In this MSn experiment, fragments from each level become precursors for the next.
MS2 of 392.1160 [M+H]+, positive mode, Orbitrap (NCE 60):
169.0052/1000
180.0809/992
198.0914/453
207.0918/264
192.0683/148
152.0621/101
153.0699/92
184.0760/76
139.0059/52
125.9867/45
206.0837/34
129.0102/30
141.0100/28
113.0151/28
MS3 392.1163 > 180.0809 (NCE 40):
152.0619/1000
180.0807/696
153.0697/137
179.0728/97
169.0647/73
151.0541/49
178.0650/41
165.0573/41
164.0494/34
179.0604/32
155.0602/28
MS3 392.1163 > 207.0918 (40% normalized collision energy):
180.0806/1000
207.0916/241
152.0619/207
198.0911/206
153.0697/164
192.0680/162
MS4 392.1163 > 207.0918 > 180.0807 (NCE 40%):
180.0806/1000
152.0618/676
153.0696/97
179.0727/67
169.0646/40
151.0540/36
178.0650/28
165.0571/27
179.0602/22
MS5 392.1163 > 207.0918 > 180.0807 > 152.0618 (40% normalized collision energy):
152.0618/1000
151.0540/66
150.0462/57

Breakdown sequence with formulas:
C22H19ClN3O2+ -(C9H9ClN2O2)-> C13H10N+
C22H19ClN3O2+ -(C8H8ClNO2)-> C14H11N2+ -(CHN)-> C13H10N+ -(CH2N)-> C12H8+
Formula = C22H18ClN3O2
Smiles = COc1ccc(Cl)cc1C(=O)NN=Cc1ccc2c(c1)c1ccccc1n2C
